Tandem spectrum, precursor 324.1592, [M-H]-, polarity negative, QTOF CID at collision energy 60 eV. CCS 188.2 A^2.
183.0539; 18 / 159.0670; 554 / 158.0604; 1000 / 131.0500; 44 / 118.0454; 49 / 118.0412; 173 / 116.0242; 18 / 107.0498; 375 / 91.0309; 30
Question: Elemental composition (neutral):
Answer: C16H19N7O
Question: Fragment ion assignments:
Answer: 159.0670 C8H7N4-, 118.0412 C6H4N3-
Question: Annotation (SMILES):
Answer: Cc1c(C(C)NC(=O)Nc2ccc(-n3cccn3)nc2)cnn1C
